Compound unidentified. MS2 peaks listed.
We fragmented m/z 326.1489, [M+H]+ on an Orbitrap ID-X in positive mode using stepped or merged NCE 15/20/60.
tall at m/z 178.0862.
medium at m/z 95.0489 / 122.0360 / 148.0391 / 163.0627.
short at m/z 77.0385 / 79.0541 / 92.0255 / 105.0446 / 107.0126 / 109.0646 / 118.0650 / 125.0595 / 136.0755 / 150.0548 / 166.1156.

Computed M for [M+H]+: 326.1489 - 1.0073 = 325.1416
Formula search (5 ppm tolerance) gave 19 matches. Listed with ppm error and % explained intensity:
C12H20N7O2P 0.0 ppm, 99%
C11H16FN9O2 +1.6 ppm, 100%
C18H19N3O3 -3.1 ppm, 99%
Equal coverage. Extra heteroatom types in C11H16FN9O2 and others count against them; C18H19N3O3 stands (-3.1 ppm, RDBE 11).
Which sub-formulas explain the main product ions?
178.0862 C10H12NO2+, loss of C8H8N2O
163.0627 C9H9NO2+, loss of C9H11N2O
125.0595 C7H9O2+, loss of C11H11N3O
122.0360 C7H6O2+, loss of C11H14N3O
105.0446 C6H5N2+, loss of C12H15NO3
95.0489 C6H7O+, loss of C12H13N3O2
For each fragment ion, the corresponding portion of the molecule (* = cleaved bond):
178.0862 *N=C(C)c1ccc(OC)cc1OC
Compound: c1(C)cc(C)c(C#N)c(=O)n1N=C(C)c1ccc(OC)cc1OC; Formula: C18H19N3O3
